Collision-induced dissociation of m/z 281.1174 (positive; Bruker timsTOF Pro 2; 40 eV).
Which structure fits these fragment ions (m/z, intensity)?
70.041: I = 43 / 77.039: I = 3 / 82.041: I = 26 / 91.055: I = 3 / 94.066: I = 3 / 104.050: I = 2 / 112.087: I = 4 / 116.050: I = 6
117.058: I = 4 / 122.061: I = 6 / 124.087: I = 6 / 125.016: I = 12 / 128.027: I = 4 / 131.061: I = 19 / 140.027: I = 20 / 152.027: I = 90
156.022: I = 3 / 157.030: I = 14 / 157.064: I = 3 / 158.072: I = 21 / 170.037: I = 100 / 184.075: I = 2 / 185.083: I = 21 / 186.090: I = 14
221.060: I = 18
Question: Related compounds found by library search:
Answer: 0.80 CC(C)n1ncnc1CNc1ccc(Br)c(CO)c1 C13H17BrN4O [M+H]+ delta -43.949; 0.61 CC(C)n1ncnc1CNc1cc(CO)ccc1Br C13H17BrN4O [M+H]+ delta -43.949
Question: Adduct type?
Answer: [M+H]+
Question: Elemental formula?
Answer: C13H17ClN4O
Question: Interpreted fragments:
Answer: 221.060 C10H10ClN4+, 185.083 C10H9N4+, 170.037 C8H9ClNO+, 152.027 C8H7ClN+, 140.027 C7H7ClN+, 125.016 C7H6Cl+, 82.041 C3H4N3+, 70.041 C2H4N3+
Question: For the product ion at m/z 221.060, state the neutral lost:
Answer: C3H8O
Question: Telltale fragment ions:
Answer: 125.016 = chlorobenzyl
Question: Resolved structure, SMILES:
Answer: c1(CNc2cccc(CO)c2Cl)ncnn1C(C)C
Question: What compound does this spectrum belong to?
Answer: [2-chloro-3-({[1-(propan-2-yl)-1H-1,2,4-triazol-5-yl]methyl}amino)phenyl]methanol
